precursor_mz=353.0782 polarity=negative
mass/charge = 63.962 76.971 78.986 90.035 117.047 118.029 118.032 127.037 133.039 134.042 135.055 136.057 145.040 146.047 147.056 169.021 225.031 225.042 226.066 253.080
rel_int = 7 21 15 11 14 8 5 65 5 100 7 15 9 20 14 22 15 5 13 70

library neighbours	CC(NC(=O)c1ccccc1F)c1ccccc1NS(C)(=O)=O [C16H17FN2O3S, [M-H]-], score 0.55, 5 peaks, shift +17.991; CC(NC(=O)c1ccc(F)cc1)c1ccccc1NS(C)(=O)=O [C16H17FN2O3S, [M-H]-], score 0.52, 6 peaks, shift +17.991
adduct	[M-H]-
formula	C16H16F2N2O3S
fragments	147.056 C8H7N2O-, 145.040 C8H5N2O-, 136.057 C8H7FN-, 127.037 C7H5F2-, 118.029 C7H4NO-, 90.035 C6H4N-, 78.986 CH3O2S-, 76.971 CHO2S-
groups	amide; aniline nitrogen; sulfonamide; benzene ring; aryl fluoride
smiles	Fc1cccc(F)c1CCNC(=O)c1cccc(NS(C)(=O)=O)c1
instrument	Bruker timsTOF Pro 2
collision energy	60 eV
ccs	177.1
